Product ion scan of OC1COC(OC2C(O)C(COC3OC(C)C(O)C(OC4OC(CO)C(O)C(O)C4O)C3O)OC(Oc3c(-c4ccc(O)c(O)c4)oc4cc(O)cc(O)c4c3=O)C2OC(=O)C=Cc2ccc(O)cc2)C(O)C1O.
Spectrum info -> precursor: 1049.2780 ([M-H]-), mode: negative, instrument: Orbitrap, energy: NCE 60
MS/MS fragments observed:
strong (>30%): 151.003 [C7H3O4-] 255.028 [C14H7O5-] 271.023 [C14H7O6-]
medium (5-30%): 107.013 [C6H3O2-] 178.998 243.029 300.026 [C15H8O7-] 301.033 [C15H9O7-]
